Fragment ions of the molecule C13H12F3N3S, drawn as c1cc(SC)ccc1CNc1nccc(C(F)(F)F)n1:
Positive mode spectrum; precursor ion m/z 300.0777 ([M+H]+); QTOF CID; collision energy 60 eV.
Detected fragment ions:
78.047 | 7
102.016 | 11
106.041 | 2 C5H4N3+
121.012 | 36 C7H5S+
122.019 | 100
129.027 | 7 C5H3F2N2+
137.042 | 55 C8H9S+
147.017 | 5 C5H2F3N2+
156.038 | 5 C6H4F2N3+
176.044 | 4 C6H5F3N3+
CCS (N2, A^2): 165.4
